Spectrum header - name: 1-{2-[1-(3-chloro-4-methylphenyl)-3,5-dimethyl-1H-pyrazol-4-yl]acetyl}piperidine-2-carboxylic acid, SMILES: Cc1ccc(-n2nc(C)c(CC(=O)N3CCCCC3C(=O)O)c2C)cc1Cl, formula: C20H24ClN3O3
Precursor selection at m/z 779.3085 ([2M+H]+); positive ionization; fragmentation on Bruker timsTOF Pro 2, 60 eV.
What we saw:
279.092 16
282.089 13
390.157 100 = C20H25ClN3O3+
